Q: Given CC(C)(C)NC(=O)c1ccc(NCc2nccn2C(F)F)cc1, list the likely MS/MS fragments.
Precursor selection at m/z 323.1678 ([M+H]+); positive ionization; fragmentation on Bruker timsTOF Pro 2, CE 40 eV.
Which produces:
STRONG, > 30 % at m/z 119.042 [C4H5F2N2+]; 131.042 [C5H5F2N2+].
MEDIUM, 5–30 % at m/z 69.045 [C3H5N2+]; 81.045 [C4H5N2+]; 106.066; 149.071 [C8H9N2O+]; 250.079 [C12H10F2N3O+].
WEAK, ≤ 5 % at m/z 182.072 [C11H8N3+]; 184.086 [C11H10N3+]; 200.082 [C11H10N3O+]; 205.134 [C12H17N2O+]; 210.067 [C12H8N3O+]; 224.100 [C11H12F2N3+].
Ion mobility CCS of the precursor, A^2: 183.3
